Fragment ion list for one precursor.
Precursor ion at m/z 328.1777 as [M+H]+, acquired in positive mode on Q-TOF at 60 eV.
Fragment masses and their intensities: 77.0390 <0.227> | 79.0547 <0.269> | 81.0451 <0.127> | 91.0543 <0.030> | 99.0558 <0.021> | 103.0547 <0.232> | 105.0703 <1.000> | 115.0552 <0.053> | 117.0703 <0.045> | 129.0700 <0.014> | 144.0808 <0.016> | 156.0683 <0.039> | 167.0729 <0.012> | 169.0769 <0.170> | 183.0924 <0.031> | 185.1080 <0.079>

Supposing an [M+H]+ ion, M works out to 328.1777 - 1.0073 = 327.1704 Da.
formula_candidates=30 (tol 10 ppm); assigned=C17H21N5O2; error=+2.7 ppm; rdbe=10
Explaining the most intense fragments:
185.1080 C12H13N2+, loss of C5H9N3O2
183.0924 C12H11N2+, loss of C5H11N3O2
169.0769 C11H9N2+, loss of C6H13N3O2
105.0703 C8H9+, loss of C9H13N5O2
103.0547 C8H7+, loss of C9H15N5O2
91.0543 C7H7+, loss of C10H15N5O2; benzyl/tropylium
81.0451 C4H5N2+, loss of C13H17N3O2
79.0547 C6H7+, loss of C11H15N5O2
77.0390 C6H5+, loss of C11H17N5O2; phenyl
Final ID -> C(Cn1ccnc1CNC(=O)N1CCNC(=O)C1)c1ccccc1 | C17H21N5O2
